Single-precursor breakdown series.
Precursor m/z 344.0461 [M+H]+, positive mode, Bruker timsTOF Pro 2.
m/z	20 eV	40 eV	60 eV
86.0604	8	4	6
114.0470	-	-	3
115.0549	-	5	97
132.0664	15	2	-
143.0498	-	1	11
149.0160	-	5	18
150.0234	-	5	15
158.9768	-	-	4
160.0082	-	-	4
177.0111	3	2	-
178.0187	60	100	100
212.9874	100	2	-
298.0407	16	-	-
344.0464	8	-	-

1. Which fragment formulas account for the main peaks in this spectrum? 298.0407 C14H14Cl2NO2+, 212.9874 C10H7Cl2O+, 150.0234 C9H7Cl+, 149.0160 C9H6Cl+, 143.0498 C10H7O+, 132.0664 C5H10NO3+, 115.0549 C9H7+
2. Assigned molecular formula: C15H15Cl2NO4
3. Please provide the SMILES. O=C(O)C1COCCN1C(=O)C1CC1c1cccc(Cl)c1Cl
